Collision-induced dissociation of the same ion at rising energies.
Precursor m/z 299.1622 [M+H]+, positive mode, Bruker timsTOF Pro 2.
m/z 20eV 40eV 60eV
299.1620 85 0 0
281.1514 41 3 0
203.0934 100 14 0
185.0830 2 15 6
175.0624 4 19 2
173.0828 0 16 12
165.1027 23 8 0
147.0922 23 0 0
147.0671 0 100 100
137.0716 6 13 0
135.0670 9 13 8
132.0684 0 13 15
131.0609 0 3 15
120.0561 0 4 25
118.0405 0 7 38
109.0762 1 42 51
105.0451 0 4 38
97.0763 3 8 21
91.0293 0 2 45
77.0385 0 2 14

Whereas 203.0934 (C10H11N4O+) is the most intense fragment under gentle conditions, 147.0671 (C7H7N4+) prevails under harsh ones.
Question: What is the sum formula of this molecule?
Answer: C15H18N6O
Question: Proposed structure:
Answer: Cc1cc(C#N)nc(NC2CCOC2c2cn(C)nc2C)n1
